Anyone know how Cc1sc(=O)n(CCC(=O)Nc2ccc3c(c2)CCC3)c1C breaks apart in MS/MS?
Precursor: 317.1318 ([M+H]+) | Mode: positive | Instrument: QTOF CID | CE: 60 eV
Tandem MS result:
1) 87.026 21%
2) 102.037 4% [C4H8NS+]
3) 106.065 13% [C7H8N+]
4) 114.038 38% [C5H8NS+]
5) 115.053 7% [C9H7+]
6) 117.071 6% [C9H9+]
7) 130.033 100% [C5H8NOS+]
8) 132.080 4% [C9H10N+]
9) 134.097 23% [C9H12N+]
10) 146.098 10%
11) 188.108 5% [C12H14NO+]
Collision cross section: 177.4
